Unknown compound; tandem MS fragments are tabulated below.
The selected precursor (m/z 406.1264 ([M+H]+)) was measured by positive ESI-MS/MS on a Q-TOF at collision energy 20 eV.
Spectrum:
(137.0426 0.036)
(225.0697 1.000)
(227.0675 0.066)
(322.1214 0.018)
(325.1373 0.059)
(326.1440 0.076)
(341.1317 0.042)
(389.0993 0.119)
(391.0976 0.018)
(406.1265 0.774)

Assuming [M+H]+, what neutral mass results? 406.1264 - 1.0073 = 405.1191 Da.
156 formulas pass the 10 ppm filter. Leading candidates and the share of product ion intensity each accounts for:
C16H24FN3O4S2 -0.3 ppm, 99%
C14H26F2NO6PS +1.2 ppm, 99%
C17H28NO4PS2 -1.5 ppm, 99%
C17H17F2N7OS +1.9 ppm, 99%
C19H23N3O3S2 +2.6 ppm, 99%
Coverage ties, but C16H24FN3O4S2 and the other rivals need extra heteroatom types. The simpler C19H23N3O3S2 is right (+2.6 ppm; RDBE 10).
With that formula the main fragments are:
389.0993 C19H21N2O3S2+, loss of ammonia (H3N)
326.1440 C19H22N2OS+, loss of H2NO2S
325.1373 C19H21N2OS+, loss of H3NO2S
137.0426 C8H9S+, loss of C11H15N3O3S
Possible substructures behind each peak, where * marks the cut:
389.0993 *S(=O)(=O)c1ccc2c(c1)CC(C)N2CC(=O)N1CCCC1c1cccs1
326.1440 *c1ccc2c(c1)CC(C)N2CC(=O)N1CCCC1c1cccs1
325.1373 *c1ccc2c(c1)CC(C)N2CC(=O)N1CCCC1c1cccs1
137.0426 *CCCC(*)c1cccs1
Match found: C19H23N3O3S2 / CC1Cc2cc(S(N)(=O)=O)ccc2N1CC(=O)N1CCCC1c1cccs1
